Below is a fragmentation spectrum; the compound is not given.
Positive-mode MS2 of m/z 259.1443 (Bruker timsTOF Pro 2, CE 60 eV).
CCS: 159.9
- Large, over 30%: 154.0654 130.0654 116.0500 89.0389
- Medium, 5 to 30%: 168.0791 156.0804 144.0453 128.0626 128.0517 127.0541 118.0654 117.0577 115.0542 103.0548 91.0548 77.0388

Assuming [M+H]+, what neutral mass results? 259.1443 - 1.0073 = 258.1370 Da.
Accurate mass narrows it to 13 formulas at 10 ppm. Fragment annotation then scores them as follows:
C6H20FN6O2P +0.3 ppm, 80%
C15H18N2O2 +0.8 ppm, 98%
C8H18N8S -1.9 ppm, 46%
C12H19FN2O3 -3.7 ppm, 17%
C8H15FN8O +6.7 ppm, 91%
Fragment-based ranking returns C15H18N2O2; error = +0.8 ppm, RDBE = 8.
Explained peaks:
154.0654 C11H8N+, loss of C4H11NO2
144.0453 C9H6NO+, loss of C6H13NO
130.0654 C9H8N+, loss of C6H11NO2
128.0626 C10H8+, loss of C5H11N2O2
116.0500 C8H6N+, loss of C7H13NO2
115.0542 C9H7+, loss of C6H12N2O2
77.0388 C6H5+, loss of C9H14N2O2; phenyl
Record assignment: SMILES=C1(Cn2c(C(=O)NCCO)cc3ccccc32)CC1; formula=C15H18N2O2
